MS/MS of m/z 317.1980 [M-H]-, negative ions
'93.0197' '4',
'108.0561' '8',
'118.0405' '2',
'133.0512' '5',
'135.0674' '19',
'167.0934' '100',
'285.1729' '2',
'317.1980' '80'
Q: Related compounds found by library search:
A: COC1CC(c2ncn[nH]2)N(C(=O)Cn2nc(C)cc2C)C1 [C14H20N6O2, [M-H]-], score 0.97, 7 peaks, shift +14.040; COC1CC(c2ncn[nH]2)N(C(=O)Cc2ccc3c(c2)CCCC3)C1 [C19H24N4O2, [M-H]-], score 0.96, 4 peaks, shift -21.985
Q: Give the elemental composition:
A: C17H26N4O2
Q: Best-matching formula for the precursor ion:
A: C17H25N4O2-
Q: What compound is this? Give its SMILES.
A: C1CC(=CC(=O)N2CC(OC)CC2c2ncn[nH]2)CCC1(C)C
Q: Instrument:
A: Bruker timsTOF Pro 2
Q: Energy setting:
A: 20/40/60 eV combined
Q: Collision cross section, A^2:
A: 188.0
